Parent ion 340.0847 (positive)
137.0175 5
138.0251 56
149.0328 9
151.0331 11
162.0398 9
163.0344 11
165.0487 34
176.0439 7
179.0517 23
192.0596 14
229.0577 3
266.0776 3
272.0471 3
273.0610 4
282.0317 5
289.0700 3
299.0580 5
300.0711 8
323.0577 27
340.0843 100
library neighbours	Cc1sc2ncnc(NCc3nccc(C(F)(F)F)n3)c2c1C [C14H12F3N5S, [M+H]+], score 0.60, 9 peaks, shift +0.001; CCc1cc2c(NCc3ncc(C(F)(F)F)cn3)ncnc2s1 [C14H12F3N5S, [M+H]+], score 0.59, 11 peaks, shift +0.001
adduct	[M+H]+
neutral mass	339.0766
formula	C14H12F3N5S
fragments	323.0577 C14H10F3N4S+, 300.0711 C14H11FN5S+, 192.0596 C9H10N3S+, 176.0439 C6H5F3N3+, 165.0487 C8H9N2S+, 162.0398 C6H5F3N2+, 151.0331 C7H7N2S+, 149.0328 C5H4F3N2+
smiles	Cc1nc(NCc2ncc(C(F)(F)F)cn2)c2c(C)csc2n1
instrument	Bruker timsTOF Pro 2
collision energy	40 eV
ccs	174.4
